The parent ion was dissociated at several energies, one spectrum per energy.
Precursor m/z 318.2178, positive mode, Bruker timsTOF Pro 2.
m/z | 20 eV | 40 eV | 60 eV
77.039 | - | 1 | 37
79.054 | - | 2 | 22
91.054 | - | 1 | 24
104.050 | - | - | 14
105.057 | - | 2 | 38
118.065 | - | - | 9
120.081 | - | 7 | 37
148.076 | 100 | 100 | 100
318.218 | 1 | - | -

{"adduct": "[M+H]+", "formula": "C18H27N3O2", "smiles": "CN(C)c1ccc(C(=O)NCCNC(=O)CC2CCCC2)cc1"}
